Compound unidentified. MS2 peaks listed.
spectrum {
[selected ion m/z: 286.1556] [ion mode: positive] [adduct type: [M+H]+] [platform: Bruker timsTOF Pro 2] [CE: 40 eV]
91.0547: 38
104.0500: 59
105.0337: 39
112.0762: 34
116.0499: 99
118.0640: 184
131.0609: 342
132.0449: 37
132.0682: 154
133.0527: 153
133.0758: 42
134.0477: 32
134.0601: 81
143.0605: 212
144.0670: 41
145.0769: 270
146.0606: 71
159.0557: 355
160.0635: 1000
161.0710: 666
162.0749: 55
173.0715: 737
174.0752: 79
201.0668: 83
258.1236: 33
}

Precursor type [M+H]+; M(neutral) = 286.1556 - 1.0073 = 285.1483 Da.
Got 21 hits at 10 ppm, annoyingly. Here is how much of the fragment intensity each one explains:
C9H19N9S -0.3 ppm, 39%
C7H21FN7O2P +1.7 ppm, 71%
C16H19N3O2 +2.1 ppm, 93%
C11H20ClN7 +5.1 ppm, 59%
C9H16FN9O +7.5 ppm, 79%
Formula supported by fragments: C16H19N3O2, +2.1 ppm, RDBE 9.
Annotated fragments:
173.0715 C10H9N2O+, loss of C6H11NO
161.0710 C9H9N2O+, loss of C7H11NO
160.0635 C9H8N2O+, loss of C7H12NO
159.0557 C9H7N2O+, loss of C7H13NO
145.0769 C9H9N2+, loss of C7H11NO2
143.0605 C9H7N2+, loss of C7H13NO2
133.0527 C8H7NO+, loss of C8H13N2O
131.0609 C8H7N2+, loss of C8H13NO2
118.0640 C8H8N+, loss of C8H12N2O2
Correct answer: O=C(COc1ccc(-n2cccn2)cc1)NCC1CCC1 with formula C16H19N3O2
